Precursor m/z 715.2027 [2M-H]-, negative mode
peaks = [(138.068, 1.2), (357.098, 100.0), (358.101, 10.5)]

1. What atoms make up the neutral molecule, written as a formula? C15H14F4N4O2
2. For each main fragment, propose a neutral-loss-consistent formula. 357.098 C15H13F4N4O2-
3. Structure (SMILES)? FC(F)(F)c1cc(C(=O)NCC2CCOC2c2ncn[nH]2)ccc1F
4. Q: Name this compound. 4-fluoro-N-{[(2S,3S)-2-(1H-1,2,4-triazol-5-yl)oxolan-3-yl]methyl}-3-(trifluoromethyl)benzamide
5. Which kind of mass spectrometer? Bruker timsTOF Pro 2
6. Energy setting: 40 eV
7. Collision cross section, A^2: 249.9
